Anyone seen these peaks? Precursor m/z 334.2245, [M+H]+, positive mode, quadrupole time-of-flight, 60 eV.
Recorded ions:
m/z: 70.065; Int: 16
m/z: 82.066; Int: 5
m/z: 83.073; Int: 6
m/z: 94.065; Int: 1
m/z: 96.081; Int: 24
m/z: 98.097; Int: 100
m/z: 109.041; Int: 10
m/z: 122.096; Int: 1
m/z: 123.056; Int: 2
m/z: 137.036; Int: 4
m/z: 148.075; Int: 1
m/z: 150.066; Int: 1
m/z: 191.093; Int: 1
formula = C17H27N5O2
smiles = N(C)(C(=O)c1ncc(OC)cn1)C1CCN(C2CCN(C)CC2)C1
